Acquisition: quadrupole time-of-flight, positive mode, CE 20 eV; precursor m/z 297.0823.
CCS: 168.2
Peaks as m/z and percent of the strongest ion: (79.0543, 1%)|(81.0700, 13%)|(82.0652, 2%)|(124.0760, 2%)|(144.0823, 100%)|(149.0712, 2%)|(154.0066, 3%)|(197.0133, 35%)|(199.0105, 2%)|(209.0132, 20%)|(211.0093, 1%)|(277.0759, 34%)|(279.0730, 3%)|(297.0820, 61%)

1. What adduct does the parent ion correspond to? [M+H]+
2. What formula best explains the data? C12H13FN4O2S
3. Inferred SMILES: CC1(F)CCN(C(=O)c2nnc(-c3cscn3)o2)CC1
